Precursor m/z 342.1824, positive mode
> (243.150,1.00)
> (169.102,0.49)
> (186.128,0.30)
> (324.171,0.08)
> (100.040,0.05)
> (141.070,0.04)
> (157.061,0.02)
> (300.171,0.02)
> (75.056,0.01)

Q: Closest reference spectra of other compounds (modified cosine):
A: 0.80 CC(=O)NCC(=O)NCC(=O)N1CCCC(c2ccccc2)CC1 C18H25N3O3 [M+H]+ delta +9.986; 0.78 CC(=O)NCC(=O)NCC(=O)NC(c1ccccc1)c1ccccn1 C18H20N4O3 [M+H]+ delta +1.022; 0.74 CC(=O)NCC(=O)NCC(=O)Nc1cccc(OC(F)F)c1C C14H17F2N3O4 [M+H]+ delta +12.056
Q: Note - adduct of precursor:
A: [M+H]+
Q: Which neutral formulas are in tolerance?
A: C19H23N3O3 (+3.5 ppm), C14H29FNO5P (-4.7 ppm), C15H27F3NO2P (+5.8 ppm), C13H24N7O2P (+6.5 ppm); 41 CHNOPSFCl formulas within 10 ppm
Q: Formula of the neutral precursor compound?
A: C19H23N3O3
Q: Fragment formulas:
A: 324.171 C19H22N3O2+; 243.150 C15H19N2O+; 186.128 C13H16N+; 169.102 C13H13+; 141.070 C11H9+; 100.040 C4H6NO2+
Q: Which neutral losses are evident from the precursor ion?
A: H2O (water) to 324.171
Q: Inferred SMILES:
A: CC(=O)NCC(=O)NCC(=O)NC(C)Cc1ccc2ccccc2c1
Q: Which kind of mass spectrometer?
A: Bruker timsTOF Pro 2
Q: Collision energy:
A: 20 eV
Q: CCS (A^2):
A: 178.0
